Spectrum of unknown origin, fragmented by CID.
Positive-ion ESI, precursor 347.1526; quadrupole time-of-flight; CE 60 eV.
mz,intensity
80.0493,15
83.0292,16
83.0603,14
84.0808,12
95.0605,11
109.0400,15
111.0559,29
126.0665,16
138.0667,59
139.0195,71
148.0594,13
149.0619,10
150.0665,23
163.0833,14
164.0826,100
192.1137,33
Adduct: [M+H]+
Neutral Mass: 346.1441
Diagnostic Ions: 84.0808 = tetrahydropyridinium (piperidine type)
Formula: C17H19FN4O3
Smiles: Cn1ccnc(N2CCCC(NC(=O)c3c(O)cccc3F)C2)c1=O
